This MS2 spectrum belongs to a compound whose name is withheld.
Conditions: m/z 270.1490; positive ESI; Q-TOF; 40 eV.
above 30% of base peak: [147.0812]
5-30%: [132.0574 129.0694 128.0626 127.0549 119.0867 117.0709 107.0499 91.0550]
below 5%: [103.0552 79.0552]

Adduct [M+H]+ -> M = 270.1490 - 1.0073 = 269.1417 Da
Formula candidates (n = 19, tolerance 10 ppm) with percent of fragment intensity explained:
C17H19NO2 +0.5 ppm, 97%
C10H19N7S -2.0 ppm, 85%
C14H20FNO3 -3.7 ppm, 89%
C12H20ClN5 +3.7 ppm, 89%
C10H16FN7O +6.3 ppm, 97%
Parsimony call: C17H19NO2 (+0.5 ppm, RDBE 9) beats C10H16FN7O, which covers the fragments equally but needs more heteroatom kinds.
Fragment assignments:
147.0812 C10H11O+, loss of C7H9NO
132.0574 C9H8O+, loss of C8H12NO
119.0867 C9H11+, loss of C8H9NO2
107.0499 C7H7O+, loss of C10H13NO; hydroxybenzyl
91.0550 C7H7+, loss of C10H13NO2; benzyl/tropylium
Top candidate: (3-{[2-(2,3-dihydro-1-benzofuran-5-yl)ethyl]amino}phenyl)methanol, C17H19NO2, SMILES OCc1cccc(NCCc2ccc3c(c2)CCO3)c1
